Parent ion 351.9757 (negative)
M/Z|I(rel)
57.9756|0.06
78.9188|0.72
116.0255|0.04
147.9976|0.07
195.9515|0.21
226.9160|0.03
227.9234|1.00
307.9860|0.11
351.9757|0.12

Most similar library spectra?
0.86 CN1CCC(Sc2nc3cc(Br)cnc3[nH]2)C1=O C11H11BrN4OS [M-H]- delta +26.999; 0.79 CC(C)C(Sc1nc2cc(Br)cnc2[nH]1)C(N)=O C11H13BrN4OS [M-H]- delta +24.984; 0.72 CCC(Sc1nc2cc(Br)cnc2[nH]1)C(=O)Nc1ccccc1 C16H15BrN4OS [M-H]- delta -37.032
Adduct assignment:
[M-H]-
Which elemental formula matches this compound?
C13H12BrN3O2S
Substructures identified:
lactone, thioether, pyridine, imidazole, aryl bromide
What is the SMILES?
c12cc(Br)cnc1nc(SCC1CC3(CC3)C(=O)O1)[nH]2
Instrument:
Orbitrap ID-X, MSn scans merged into one pseudo-MS2
Energy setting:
merged NCE 20/30/40/60
